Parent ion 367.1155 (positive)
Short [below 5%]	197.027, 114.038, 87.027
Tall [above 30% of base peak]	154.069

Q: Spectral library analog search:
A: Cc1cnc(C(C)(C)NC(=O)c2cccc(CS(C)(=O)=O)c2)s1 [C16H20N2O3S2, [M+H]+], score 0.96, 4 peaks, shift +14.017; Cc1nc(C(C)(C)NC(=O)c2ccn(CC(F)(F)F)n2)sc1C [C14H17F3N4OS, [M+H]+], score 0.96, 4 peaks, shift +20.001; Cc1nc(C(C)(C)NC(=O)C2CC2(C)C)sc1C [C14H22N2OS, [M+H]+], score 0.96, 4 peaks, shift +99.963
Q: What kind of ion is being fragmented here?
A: [M+H]+
Q: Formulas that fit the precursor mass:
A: C14H23O9P (+0.7 ppm), C17H22N2O3S2 (+2.8 ppm), C11H15N10O3P (+4.4 ppm), C15H24FO5PS (+4.4 ppm); 126 CHNOPSFCl formulas within 10 ppm
Q: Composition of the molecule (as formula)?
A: C17H22N2O3S2
Q: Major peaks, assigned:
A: 154.069 C8H12NS+
Q: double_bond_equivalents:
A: 8
Q: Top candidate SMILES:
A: Cc1ccc(S(C)(=O)=O)cc1C(=O)NC(C)(C)c1nc(C)c(C)s1
Q: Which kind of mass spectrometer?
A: Bruker timsTOF Pro 2
Q: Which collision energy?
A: 40 eV
Q: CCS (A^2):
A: 191.8
